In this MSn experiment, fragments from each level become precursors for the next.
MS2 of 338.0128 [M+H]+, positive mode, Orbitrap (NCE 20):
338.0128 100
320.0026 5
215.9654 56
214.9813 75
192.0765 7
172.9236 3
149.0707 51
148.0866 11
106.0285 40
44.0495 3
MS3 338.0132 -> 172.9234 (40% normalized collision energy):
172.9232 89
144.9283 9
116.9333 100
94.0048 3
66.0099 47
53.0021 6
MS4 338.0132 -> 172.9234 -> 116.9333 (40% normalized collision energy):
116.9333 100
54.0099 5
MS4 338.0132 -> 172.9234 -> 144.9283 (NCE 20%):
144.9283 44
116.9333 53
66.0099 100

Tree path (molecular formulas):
C13H13BrN3O3+ -(C8H11N3O)-> C5H2BrO2+ -(C2O2)-> C3H2Br+
C13H13BrN3O3+ -(C8H11N3O)-> C5H2BrO2+ -(CO)-> C4H2BrO+
Q: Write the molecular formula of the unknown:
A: C13H12BrN3O3
Q: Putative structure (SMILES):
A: O=C(NCCNC(=O)c1ccc(Br)o1)c1cccnc1
